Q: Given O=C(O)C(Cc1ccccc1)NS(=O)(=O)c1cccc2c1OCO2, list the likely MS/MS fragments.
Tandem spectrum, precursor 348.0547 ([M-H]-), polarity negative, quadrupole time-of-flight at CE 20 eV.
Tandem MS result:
91.019;7 <C6H3O-> / 121.030;13 <C7H5O2-> / 147.046;4 <C9H7O2-> / 184.991;96 <C7H5O4S-> / 200.003;28 <C7H6NO4S-> / 348.055;100 <C16H14NO6S->
